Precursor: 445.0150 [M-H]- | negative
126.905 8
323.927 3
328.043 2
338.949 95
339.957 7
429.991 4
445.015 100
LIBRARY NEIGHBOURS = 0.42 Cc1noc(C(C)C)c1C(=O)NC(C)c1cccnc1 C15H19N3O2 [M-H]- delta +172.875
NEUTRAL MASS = 446.0240
FORMULA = C18H15IN4O2
FRAGMENTS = 429.991 C17H11IN4O2-, 339.957 C11H7IN3O2-, 338.949 C11H6IN3O2-, 323.927 C10H3IN3O2-, 126.905 I-
DIAGNOSTIC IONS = 126.905 = iodide
RDBE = 13
NAME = (R)-7-iodo-8-methoxy-1-(1-(pyridin-2-yl)ethyl)-1H-imidazo[4,5-c]quinolin-2(3H)-one
SMILES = COc1cc2c(cc1I)ncc1[nH]c(=O)n(C(C)c3ccccn3)c12
INSTRUMENT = Orbitrap ID-X
COLLISION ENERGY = NCE 20%
